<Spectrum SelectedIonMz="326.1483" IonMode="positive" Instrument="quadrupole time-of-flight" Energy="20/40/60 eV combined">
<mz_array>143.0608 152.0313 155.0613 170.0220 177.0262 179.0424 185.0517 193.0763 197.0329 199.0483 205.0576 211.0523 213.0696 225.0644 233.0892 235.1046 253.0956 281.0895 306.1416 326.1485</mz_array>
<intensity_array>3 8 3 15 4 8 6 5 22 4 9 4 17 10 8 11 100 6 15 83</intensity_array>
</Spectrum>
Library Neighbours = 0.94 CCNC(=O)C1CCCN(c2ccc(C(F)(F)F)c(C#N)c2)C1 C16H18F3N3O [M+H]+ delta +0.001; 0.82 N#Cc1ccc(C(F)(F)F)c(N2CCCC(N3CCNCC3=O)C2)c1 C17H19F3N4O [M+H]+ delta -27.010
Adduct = [M+H]+
Neutral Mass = 325.1402
Candidate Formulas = C13H28ClN3S2 (-0.9 ppm), C11H24FN5OS2 (+1.2 ppm), C16H18F3N3O (+2.5 ppm), C10H23N5O5S (-3.0 ppm), C19H17F2N3 (+6.1 ppm); 37 CHNOPSFCl formulas within 10 ppm
Formula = C16H18F3N3O
Rdbe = 8
Smiles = CCNC(=O)C1CCCN(c2ccc(C#N)cc2C(F)(F)F)C1
Name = 1-[4-cyano-2-(trifluoromethyl)phenyl]-N-ethylpiperidine-3-carboxamide
